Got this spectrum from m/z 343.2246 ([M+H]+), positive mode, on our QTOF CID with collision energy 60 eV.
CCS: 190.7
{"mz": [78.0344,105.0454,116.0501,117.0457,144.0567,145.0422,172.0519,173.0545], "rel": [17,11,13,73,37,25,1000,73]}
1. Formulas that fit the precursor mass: C10H28ClFN10 (+0.7 ppm), C18H26N6O (+1.5 ppm), C15H27FN6O2 (-1.8 ppm); 27 CHNOPSFCl formulas within 10 ppm
2. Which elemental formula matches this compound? C18H26N6O
3. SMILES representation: CCN1CCN(CCCNC(=O)c2cnn(-c3cccnc3)c2)CC1
4. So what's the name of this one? N-[3-(4-ethylpiperazin-1-yl)propyl]-1-(pyridin-3-yl)-1H-pyrazole-4-carboxamide
